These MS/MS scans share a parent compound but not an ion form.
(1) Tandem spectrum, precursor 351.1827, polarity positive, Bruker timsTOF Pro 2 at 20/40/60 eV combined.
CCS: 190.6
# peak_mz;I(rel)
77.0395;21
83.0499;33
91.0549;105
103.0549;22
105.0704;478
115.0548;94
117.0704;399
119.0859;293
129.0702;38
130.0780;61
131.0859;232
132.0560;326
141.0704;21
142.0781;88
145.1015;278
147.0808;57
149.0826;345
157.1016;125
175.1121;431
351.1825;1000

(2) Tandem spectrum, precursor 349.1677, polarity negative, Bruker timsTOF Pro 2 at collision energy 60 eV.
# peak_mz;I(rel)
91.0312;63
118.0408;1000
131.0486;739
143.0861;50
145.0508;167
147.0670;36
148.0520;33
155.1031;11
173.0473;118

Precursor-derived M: 350.1754 from 351.1827 as [M+H]+, 350.1750 from 349.1677 as [M-H]-.
Formula	C20H22N4O2
Fragments	from the [M+H]+ precursor, 175.1121 C12H15O+, 149.0826 C7H9N4+, 132.0560 C7H6N3+, 117.0704 C9H9+, 105.0704 C8H9+
Smiles	Cc1ccc(C2(C(=O)NCc3nc4cccnc4[nH]3)CCOCC2)cc1
